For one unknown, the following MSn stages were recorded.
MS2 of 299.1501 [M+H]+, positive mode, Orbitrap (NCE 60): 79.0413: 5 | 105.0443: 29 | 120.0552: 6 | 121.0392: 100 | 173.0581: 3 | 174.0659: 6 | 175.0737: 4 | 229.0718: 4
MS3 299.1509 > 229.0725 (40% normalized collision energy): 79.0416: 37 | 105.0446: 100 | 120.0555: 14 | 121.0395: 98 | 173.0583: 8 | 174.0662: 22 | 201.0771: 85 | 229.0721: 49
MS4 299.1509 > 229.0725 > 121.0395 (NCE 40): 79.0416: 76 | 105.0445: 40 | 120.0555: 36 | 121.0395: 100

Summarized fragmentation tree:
C16H19N4O2+ -(C5H10)-> C11H9N4O2+
- Which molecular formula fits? C16H18N4O2
- Candidate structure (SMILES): O=C1NCCC1(c1nc(-c2ccncc2)no1)C1CCCC1
